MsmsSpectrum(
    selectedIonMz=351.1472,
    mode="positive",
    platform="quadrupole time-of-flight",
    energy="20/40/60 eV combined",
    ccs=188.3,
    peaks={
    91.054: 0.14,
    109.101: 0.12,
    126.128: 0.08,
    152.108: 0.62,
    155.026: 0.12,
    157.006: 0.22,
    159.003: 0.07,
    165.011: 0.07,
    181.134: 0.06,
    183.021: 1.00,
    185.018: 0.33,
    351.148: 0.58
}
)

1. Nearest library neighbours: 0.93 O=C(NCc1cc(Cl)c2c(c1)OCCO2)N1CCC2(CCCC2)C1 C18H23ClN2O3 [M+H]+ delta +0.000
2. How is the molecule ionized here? [M+Na]+
3. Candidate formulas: C14H24N4O3S (+3.3 ppm), C17H20F4N2 (+5.2 ppm), C9H25ClN8OS (+5.9 ppm); 41 CHNOPSFCl formulas within 10 ppm
4. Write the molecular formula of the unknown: C14H24N4O3S
5. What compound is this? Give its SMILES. CCn1cc(S(=O)(=O)N2CCN(CC(O)C3CC3)CC2)cn1
